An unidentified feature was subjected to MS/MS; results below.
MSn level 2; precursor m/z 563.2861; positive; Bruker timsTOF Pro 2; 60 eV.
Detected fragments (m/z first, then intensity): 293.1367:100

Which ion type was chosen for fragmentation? [2M+Na]+. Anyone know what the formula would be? C15H18N4O. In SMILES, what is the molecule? C1N(C(=O)c2ccc3nnc(C)n3c2)CC12CCCC2.
